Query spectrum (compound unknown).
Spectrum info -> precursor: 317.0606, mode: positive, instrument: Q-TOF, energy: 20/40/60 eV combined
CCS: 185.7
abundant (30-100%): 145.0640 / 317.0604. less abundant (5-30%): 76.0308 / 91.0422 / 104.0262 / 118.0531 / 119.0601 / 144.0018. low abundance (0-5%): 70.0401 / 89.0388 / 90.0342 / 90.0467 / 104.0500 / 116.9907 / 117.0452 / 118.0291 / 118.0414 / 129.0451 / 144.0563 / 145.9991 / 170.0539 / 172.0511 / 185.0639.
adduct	[M+H]+
formula	C15H10ClFN4O
smiles	O=C(Nc1ccc(Cl)cc1F)c1ccc(-n2cncn2)cc1
